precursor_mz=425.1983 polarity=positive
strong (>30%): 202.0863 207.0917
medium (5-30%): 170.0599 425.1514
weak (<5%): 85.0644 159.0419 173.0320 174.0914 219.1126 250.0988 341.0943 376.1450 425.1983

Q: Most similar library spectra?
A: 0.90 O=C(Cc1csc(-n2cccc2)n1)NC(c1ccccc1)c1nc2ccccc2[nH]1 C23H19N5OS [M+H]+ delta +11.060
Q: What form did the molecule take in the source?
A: [M+H]+
Q: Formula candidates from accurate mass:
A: C15H27ClF2N8O2 (-0.8 ppm), C26H24N4O2 (+2.6 ppm), C15H24N10O5 (-4.9 ppm); 69 CHNOPSFCl formulas within 5 ppm
Q: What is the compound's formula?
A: C26H24N4O2
Q: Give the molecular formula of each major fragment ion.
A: 207.0917 C14H11N2+; 202.0863 C12H12NO2+; 170.0599 C11H8NO+
Q: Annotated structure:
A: COCCn1c(C(=O)NC(c2ccccc2)c2nc3ccccc3[nH]2)cc2ccccc21
Q: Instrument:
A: Orbitrap ID-X
Q: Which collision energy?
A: 30% (normalized)
